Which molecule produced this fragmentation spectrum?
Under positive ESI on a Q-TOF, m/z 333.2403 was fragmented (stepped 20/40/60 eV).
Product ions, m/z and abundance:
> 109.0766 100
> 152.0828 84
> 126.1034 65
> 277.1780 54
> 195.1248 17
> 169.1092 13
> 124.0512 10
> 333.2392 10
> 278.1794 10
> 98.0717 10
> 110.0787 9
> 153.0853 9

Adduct [M+H]+ -> M = 333.2403 - 1.0073 = 332.2330 Da
Candidate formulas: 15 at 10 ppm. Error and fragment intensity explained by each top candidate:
C17H28N6O +1.7 ppm, 93%
C14H29FN6O2 -1.7 ppm, 49%
C15H33N4O2P -3.3 ppm, 63%
Most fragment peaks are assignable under C17H28N6O, so it is kept (+1.7 ppm, RDBE 7).
My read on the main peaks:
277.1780 C13H21N6O+, loss of butene (C4H8)
195.1248 C9H15N4O+, loss of C8H14N2
169.1092 C7H13N4O+, loss of C10H16N2
152.0828 C7H10N3O+, loss of C10H19N3
126.1034 C6H12N3+, loss of C11H17N3O
124.0512 C5H6N3O+, loss of C12H23N3
109.0766 C6H9N2+, loss of C11H20N4O
With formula C17H28N6O, the structure that explains the spectrum is CCc1cc(NC(=O)NC(C)c2cn(C(C)(C)C)nc2C)n(C)n1.
Remember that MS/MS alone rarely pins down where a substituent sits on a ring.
